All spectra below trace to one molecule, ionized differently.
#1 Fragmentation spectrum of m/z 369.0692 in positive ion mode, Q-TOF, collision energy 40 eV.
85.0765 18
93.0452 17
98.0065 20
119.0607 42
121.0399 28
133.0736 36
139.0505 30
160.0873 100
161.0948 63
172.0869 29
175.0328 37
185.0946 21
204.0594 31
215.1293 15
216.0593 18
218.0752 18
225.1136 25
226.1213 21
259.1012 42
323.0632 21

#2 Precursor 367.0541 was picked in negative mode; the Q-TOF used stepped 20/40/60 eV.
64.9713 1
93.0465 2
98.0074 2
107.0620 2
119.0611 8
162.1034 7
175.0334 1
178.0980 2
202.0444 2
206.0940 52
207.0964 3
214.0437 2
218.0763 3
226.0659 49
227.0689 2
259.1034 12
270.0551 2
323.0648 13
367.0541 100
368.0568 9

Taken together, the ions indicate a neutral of 368.0619 from 369.0692 as [M+H]+; 368.0614 from 367.0541 as [M-H]-.
1. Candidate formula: C14H16N4O4S2
2. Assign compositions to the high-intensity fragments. from the [M+H]+ precursor, 172.0869 C10H10N3+; 160.0873 C9H10N3+; 139.0505 C6H7N2O2+; 121.0399 C6H5N2O+; 119.0607 C7H7N2+
3. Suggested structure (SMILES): Cc1nc(S(=O)(=O)N2CCN(c3cccc(C(=O)O)n3)CC2)cs1
4. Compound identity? 6-{4-[(2-methyl-1,3-thiazol-4-yl)sulfonyl]piperazin-1-yl}pyridine-2-carboxylic acid
